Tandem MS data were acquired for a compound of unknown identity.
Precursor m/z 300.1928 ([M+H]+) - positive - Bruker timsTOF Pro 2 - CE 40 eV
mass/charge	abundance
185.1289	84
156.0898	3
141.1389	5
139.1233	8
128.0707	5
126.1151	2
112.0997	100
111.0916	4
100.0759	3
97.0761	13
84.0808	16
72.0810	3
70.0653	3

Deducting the [M+H]+ adduct from the precursor gives 300.1928 - 1.0073 = 299.1855 Da.
10 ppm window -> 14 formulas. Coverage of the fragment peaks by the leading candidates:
C15H21N7 -1.1 ppm, 62%
C14H25N3O4 +3.4 ppm, 100%
C12H22FN7O -4.9 ppm, 63%
C14H26ClN5 -7.2 ppm, 62%
Note: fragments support C14H25N3O4 best. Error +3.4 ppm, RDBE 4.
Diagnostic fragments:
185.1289 C9H17N2O2+, loss of C5H9NO2
156.0898 C7H12N2O2+, loss of C7H14NO2
141.1389 C8H17N2+, loss of C6H9NO4
139.1233 C8H15N2+, loss of C6H11NO4
128.0707 C6H10NO2+, loss of C8H16N2O2
112.0997 C6H12N2+, loss of C8H14NO4
111.0916 C6H11N2+, loss of C8H15NO4
97.0761 C5H9N2+, loss of C9H17NO4
84.0808 C5H10N+, loss of C9H16N2O4
Fragment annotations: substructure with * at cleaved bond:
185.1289 *C(C)N1CCN(C(C)C(=O)O)CC1
156.0898 *N1CCN(C(C)C(=O)O)CC1
141.1389 *C(C)N1CCN(C(*)C)CC1
139.1233 *C(C)N1CCN(C(*)C)CC1
The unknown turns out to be 2-{4-[1-(morpholin-4-yl)-1-oxopropan-2-yl]piperazin-1-yl}propanoic acid; its formula is C14H25N3O4 and its SMILES is CC(C(=O)O)N1CCN(C(C)C(=O)N2CCOCC2)CC1.
